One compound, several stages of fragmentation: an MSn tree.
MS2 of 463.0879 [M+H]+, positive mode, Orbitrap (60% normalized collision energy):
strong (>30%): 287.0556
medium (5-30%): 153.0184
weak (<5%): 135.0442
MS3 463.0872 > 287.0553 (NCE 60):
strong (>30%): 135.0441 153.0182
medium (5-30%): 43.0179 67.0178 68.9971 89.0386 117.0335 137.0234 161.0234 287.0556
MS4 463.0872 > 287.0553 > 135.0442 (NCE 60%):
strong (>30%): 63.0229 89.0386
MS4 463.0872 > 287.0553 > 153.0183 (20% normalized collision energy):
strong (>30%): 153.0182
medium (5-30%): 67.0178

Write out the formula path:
C21H19O12+ -(C6H8O6)-> C15H11O6+ -(C7H4O4)-> C8H7O2+
Elemental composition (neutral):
C21H18O12
Is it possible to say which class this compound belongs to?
Phenylpropanoids and polyketides > Flavonoids > Flavonoid glycosides
Proposed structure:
O=C(O)C1OC(Oc2cc(O)c3c(=O)cc(-c4ccc(O)c(O)c4)oc3c2)C(O)C(O)C1O
Annotated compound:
Luteolin-7-glucuronide
Reported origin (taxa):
Cynara cardunculus, Sonchus arvensis, Tanacetum parthenium, Origanum vulgare, among others
